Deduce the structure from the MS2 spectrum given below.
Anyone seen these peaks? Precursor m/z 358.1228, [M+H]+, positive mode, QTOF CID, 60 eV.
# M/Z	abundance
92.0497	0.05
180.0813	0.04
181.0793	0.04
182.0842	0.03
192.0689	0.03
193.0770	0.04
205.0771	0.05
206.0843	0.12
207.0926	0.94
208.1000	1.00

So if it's [M+H]+, the molecule itself is 358.1228 - 1.0073 = 357.1155 Da.
87 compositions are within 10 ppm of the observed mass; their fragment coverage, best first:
C18H17ClFN5 -0.4 ppm, 100%
C16H13F2N7O +1.6 ppm, 100%
C13H14F3N7O2 -1.6 ppm, 100%
C18H19N3O3S +2.3 ppm, 100%
C16H16FN7S -4.7 ppm, 100%
Tie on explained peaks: C18H19N3O3S vs C18H17ClFN5. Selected C18H19N3O3S at +2.3 ppm, RDBE 11.
Working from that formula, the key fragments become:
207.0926 C14H11N2+, loss of C4H9NO3S
205.0771 C14H9N2+, loss of C4H11NO3S
193.0770 C13H9N2+, loss of C5H11NO3S
Annotation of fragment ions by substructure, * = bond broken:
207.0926 *c1cccc(-c2cn3cccc(C)c3n2)c1
205.0771 *c1cccc(-c2cn3cccc(C)c3n2)c1
193.0770 *c1cccc(-c2cn3cccc(*)c3n2)c1
Taken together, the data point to Cc1cccn2cc(-c3cccc(S(=O)(=O)N4CCOCC4)c3)nc12 (C18H19N3O3S).
